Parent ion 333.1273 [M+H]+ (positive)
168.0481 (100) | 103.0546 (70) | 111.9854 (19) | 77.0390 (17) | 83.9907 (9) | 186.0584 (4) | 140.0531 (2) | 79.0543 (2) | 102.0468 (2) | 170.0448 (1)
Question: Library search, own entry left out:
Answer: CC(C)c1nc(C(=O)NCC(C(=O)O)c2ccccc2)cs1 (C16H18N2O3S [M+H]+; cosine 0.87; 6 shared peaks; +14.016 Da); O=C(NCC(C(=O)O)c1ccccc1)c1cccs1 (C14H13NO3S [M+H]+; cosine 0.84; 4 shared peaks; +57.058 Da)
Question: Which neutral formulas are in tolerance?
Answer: C17H20N2O3S (+1.7 ppm), C19H18F2O3 (-7.2 ppm), C13H26ClFO4S (-7.3 ppm); 73 CHNOPSFCl formulas within 10 ppm
Question: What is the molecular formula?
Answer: C17H20N2O3S
Question: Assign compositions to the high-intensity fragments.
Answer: 168.0481 C8H10NOS+, 111.9854 C4H2NOS+, 103.0546 C8H7+, 83.9907 C3H2NS+, 77.0390 C6H5+
Question: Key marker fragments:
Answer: 77.0390 = phenyl
Question: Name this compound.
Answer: 3-[(2-tert-butyl-1,3-thiazol-4-yl)formamido]-2-phenylpropanoic acid
Question: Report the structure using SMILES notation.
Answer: CC(C)(C)c1nc(C(=O)NCC(C(=O)O)c2ccccc2)cs1
Question: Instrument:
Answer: Bruker timsTOF Pro 2
Question: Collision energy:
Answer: 60 eV
Question: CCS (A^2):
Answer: 179.6
